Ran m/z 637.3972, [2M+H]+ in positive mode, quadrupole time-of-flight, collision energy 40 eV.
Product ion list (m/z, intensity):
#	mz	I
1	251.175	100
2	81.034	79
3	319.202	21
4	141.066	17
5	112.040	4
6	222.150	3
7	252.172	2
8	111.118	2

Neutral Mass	318.1943
Formula	C18H26N2O3
Fragments	319.202 C18H27N2O3+; 251.175 C14H23N2O2+; 222.150 C13H20NO2+; 141.066 C6H9N2O2+; 112.040 C5H6NO2+; 81.034 C5H5O+
Name	N-cyclooctyl-1-[(furan-2-yl)methyl]-5-oxopyrrolidine-3-carboxamide
Smiles	N1(Cc2ccco2)CC(C(=O)NC2CCCCCCC2)CC1=O
